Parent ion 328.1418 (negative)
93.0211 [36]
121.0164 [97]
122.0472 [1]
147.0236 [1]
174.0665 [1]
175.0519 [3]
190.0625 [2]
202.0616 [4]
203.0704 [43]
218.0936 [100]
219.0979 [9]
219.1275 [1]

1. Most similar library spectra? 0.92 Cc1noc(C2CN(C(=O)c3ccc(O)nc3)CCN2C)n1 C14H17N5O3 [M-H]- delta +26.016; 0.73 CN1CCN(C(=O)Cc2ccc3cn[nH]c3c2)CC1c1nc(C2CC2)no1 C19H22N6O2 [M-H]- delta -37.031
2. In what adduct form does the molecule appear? [M-H]-
3. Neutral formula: C16H19N5O3
4. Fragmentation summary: 218.0936 C11H12N3O2-, 202.0616 C10H8N3O2-, 175.0519 C9H7N2O2-
5. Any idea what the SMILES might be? CN1CCN(C(=O)c2ccc(O)nc2)CC1c1nc(C2CC2)no1
6. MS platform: Bruker timsTOF Pro 2
7. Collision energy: 40 eV
8. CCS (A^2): 191.2
